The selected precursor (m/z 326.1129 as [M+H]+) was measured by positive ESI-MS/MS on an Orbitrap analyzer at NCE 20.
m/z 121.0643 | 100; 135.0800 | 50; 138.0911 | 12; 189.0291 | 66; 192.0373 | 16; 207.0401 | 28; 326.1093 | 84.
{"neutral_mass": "325.1063", "formula": "C17H15N3O4", "fragments": "189.0291 C9H5N2O3+; 138.0911 C8H12NO+; 121.0643 C8H9O+", "rdbe": "12", "smiles": "COc1ccccc1CNC(=O)c1c(O)nc2ccccn2c1=O"}
